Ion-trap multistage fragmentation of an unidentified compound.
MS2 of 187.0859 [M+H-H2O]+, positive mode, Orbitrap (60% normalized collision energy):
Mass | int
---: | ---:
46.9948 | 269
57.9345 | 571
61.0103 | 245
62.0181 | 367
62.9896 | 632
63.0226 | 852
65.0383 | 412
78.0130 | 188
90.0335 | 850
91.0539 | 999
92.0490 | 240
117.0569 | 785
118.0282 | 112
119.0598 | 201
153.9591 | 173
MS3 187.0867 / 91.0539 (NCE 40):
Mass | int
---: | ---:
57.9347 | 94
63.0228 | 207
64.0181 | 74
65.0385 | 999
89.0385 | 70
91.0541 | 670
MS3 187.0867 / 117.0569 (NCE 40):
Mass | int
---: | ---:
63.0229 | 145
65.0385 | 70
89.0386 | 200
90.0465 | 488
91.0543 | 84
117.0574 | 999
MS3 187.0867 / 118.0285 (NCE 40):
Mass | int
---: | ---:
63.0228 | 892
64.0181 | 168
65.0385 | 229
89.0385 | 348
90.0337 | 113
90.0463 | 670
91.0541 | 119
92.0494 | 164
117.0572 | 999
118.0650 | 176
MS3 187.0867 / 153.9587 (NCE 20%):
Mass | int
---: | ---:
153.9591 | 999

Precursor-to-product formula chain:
C11H11N2O+, minus C3H4NO gives C8H7N+
C11H11N2O+, minus C4H7N gives C7H4NO+
Which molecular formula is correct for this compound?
C11H12N2O2
Please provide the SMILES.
CC1=NN(c2ccc(C(=O)O)cc2)CC1
